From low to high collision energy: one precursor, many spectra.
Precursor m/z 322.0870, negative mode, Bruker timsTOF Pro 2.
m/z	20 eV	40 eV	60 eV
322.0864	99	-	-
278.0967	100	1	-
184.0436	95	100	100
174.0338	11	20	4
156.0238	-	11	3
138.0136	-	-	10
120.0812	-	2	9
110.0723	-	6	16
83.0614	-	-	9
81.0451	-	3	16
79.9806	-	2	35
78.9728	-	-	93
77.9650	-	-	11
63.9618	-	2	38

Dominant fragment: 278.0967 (C13H16N3O2S-) at low energy, 184.0436 (C8H10NO2S-) at high energy.
adduct	[M-H]-
formula	C14H17N3O4S
smiles	CCc1ccc(C(=O)O)cc1S(=O)(=O)NCc1cnn(C)c1
